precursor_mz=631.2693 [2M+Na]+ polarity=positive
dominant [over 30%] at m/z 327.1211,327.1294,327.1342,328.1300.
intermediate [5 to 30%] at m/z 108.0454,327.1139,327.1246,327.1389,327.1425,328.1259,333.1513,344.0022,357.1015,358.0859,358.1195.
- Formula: C14H19F3N2O2
- Unsaturation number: 5
- Molecular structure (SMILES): CN1CC(C(=O)N2CC3CCCC3(C(F)(F)F)C2)CC1=O
- MS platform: Bruker timsTOF Pro 2
- Which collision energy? 40 eV
- CCS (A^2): 239.6
